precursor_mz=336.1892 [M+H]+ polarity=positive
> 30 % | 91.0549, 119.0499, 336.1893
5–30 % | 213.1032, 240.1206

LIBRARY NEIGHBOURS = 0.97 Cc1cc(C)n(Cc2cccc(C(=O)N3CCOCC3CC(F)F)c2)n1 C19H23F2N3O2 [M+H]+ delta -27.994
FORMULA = C18H23F2N3O
RDBE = 8
SMILES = CCCN(CC(F)F)C(=O)c1cccc(Cn2nc(C)cc2C)c1
INSTRUMENT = Bruker timsTOF Pro 2
COLLISION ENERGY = 20/40/60 eV combined
CCS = 179.3
